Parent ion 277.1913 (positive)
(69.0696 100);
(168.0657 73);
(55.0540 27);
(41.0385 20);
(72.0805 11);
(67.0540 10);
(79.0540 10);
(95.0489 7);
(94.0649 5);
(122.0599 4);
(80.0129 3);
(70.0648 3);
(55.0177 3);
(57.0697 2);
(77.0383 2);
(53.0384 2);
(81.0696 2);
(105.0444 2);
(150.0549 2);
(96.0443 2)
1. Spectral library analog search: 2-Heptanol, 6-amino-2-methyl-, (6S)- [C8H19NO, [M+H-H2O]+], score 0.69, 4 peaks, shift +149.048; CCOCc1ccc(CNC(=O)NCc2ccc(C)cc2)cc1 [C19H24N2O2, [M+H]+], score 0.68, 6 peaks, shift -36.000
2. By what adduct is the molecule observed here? [M+H]+
3. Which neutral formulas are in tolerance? C16H24N2O2 (+0.9 ppm), C13H25FN2O3 (-3.2 ppm), C11H25ClN6 (+4.0 ppm); 4 CHNOPSFCl formulas within 5 ppm
4. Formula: C16H24N2O2
5. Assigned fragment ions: 72.0805 C4H10N+, 69.0696 C5H9+, 67.0540 C5H7+, 55.0540 C4H7+, 41.0385 C3H5+
6. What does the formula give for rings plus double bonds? 6
7. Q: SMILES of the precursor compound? CC1CCCCC1CNC(=O)c1noc2c1CCCC2
8. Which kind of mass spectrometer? Orbitrap ID-X
9. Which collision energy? NCE 60
